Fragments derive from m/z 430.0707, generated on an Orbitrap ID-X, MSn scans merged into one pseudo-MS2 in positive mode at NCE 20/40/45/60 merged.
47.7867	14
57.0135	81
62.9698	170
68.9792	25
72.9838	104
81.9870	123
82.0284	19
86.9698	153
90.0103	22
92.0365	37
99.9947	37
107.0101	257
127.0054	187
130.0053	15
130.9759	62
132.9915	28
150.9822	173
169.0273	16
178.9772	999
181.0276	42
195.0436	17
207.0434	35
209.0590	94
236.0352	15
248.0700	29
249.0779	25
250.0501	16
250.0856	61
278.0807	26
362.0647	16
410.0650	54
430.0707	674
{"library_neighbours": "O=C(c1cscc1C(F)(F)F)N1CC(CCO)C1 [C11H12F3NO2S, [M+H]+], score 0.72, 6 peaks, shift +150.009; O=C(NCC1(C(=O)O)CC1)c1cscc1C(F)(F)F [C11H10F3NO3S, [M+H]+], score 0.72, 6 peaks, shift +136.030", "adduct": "[M+H]+", "neutral_mass": "429.0638", "formula": "C17H15ClF3N5OS", "fragments": "209.0590 C9H10ClN4+; 178.9772 C6H2F3OS+; 150.9822 C5H2F3S+; 130.9759 C5HF2S+; 81.9870 C4H2S+", "smiles": "n1nc(N2CCCN(C(=O)c3ccc(C(F)(F)F)s3)CC2)n2cc(Cl)ccc12", "name": "1-{6-CHLORO-[1,2,4]TRIAZOLO[4,3-A]PYRIDIN-3-YL}-4-[5-(TRIFLUOROMETHYL)THIOPHENE-2-CARBONYL]-1,4-DIAZEPANE"}
